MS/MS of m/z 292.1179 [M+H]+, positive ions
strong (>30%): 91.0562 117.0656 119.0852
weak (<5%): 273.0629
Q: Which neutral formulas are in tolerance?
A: C13H19F2NO2S (+0.6 ppm), C13H22FNOS2 (-7.1 ppm), C11H13N7O3 (+9.1 ppm); 29 CHNOPSFCl formulas within 10 ppm
Q: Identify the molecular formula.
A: C13H19F2NO2S
Q: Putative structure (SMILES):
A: Cc1c(C)c(C)c(S(=O)(=O)NCC(F)F)c(C)c1C
Q: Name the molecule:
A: N-(2,2-difluoroethyl)-2,3,4,5,6-pentamethylbenzene-1-sulfonamide
Q: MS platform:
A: Bruker timsTOF Pro 2
Q: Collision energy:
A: 60 eV
Q: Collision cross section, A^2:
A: 176.0
